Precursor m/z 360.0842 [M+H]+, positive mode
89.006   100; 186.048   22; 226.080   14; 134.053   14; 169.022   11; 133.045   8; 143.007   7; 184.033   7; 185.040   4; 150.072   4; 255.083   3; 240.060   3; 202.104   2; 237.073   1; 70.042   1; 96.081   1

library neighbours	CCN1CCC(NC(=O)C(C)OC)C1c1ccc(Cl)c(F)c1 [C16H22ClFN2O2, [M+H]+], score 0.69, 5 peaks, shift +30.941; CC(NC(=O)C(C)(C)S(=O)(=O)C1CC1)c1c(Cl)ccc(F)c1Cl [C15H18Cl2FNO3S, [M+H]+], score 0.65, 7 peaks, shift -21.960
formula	C16H19ClFNO3S
fragments	226.080 C12H14ClFN+, 186.048 C9H10ClFN+, 184.033 C9H8ClFN+, 169.022 C9H7ClF+, 143.007 C7H5ClF+, 134.053 C9H7F+, 133.045 C9H6F+, 89.006 C3H5OS+
smiles	C(C)(C)(C(=O)NC1CC1c1c(F)cccc1Cl)S(=O)(=O)C1CC1
instrument	Bruker timsTOF Pro 2
collision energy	40 eV
ccs	177.5
